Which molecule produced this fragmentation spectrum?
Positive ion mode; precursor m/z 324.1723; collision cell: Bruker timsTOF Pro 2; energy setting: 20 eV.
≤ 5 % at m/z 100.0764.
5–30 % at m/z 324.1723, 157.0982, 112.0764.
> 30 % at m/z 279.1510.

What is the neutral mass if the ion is [M+H]+? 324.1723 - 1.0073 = 323.1650 Da.
At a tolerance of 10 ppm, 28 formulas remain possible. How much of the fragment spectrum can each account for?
C16H22FN3O3 +1.6 ppm, 100%
C13H23F2N3O4 -2.0 ppm, 100%
C19H21N3O2 +5.1 ppm, 100%
C16H25N3O2S -5.3 ppm, 100%
C9H19F2N9O2 +6.3 ppm, 100%
Coverage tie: C16H22FN3O3 and C19H21N3O2. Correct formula C16H22FN3O3, mass error +1.6 ppm, RDBE 7.
Fragments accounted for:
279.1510 C15H20FN2O2+, loss of formamide (or NH3 + CO) (CH3NO)
157.0982 C7H13N2O2+, loss of C9H10FNO
112.0764 C6H10NO+, loss of C10H13FN2O2
The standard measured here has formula C16H22FN3O3 and structure CC1OCCN(CC(=O)N(C)Cc2ccc(F)cc2)C1C(N)=O.
